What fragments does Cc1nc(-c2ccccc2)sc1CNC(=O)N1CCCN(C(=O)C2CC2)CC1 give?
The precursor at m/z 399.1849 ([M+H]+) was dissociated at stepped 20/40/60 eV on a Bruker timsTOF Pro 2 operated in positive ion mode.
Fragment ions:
{"mz": 85.011, "int": 4}; {"mz": 127.087, "int": 3} C6H11N2O+; {"mz": 176.054, "int": 9} C10H10NS+; {"mz": 188.054, "int": 100} C11H10NS+;
{"mz": 231.060, "int": 8} C12H11N2OS+; {"mz": 399.186, "int": 6} C21H27N4O2S+
